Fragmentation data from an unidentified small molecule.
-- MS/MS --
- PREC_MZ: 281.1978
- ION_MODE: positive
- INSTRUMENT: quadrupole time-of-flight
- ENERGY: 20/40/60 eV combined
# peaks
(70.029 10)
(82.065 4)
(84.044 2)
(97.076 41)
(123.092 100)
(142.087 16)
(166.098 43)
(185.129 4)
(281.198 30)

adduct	[M+H]+
neutral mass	280.1899
precursor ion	C14H25N4O2+
fragments	166.098 C8H12N3O+, 123.092 C7H11N2+, 97.076 C5H9N2+
formula	C14H24N4O2
rdbe	5
groups	urea, morpholine, pyrazole
smiles	Cc1c(C(C)NC(=O)N2CC(C)OC(C)C2)cnn1C
name	N-[1-(1,5-dimethyl-1H-pyrazol-4-yl)ethyl]-2,6-dimethylmorpholine-4-carboxamide
